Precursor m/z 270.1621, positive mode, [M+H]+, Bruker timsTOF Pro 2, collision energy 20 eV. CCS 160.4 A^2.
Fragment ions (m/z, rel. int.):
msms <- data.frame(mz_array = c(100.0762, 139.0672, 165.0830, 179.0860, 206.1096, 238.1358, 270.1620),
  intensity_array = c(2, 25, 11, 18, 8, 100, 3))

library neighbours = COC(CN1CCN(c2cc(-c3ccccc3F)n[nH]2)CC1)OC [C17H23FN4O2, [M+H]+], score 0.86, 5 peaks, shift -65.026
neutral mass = 269.1540
formula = C13H20FN3O2
neutral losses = CH4O (methanol) to 238.1358
smiles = COC(CN1CCN(c2ccc(F)cn2)CC1)OC
